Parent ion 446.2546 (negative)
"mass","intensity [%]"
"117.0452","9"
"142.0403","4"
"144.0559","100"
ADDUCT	[M-H]-
FORMULA	C26H33N5O2
FRAGMENTS	144.0559 C8H6N3-; 142.0403 C8H4N3-
GROUPS	ester; tertiary amine; aniline nitrogen; benzene ring; piperazine; pyrimidine
SMILES	CCOC(=O)c1nc(NCCCN2CCN(c3cc(C)ccc3C)CC2)c2ccccc2n1
INSTRUMENT	Orbitrap ID-X
COLLISION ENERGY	NCE 60%
